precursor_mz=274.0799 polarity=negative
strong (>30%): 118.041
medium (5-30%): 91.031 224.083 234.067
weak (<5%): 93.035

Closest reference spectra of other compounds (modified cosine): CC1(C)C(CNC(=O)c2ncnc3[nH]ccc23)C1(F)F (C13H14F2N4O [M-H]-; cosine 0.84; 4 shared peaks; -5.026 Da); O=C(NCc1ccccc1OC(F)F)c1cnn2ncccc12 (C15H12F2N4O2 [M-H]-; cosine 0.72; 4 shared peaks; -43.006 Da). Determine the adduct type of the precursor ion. [M-H]-. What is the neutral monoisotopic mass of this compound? 275.0870. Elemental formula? C14H11F2N3O. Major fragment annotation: 234.067 C14H8N3O-, 224.083 C13H10N3O-, 118.041 C6H4N3-. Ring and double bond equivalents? 10. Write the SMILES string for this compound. N#Cc1ccc(NCc2ccccc2OC(F)F)nc1. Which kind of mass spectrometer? Bruker timsTOF Pro 2. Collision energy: stepped 20/40/60 eV. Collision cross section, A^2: 157.5.
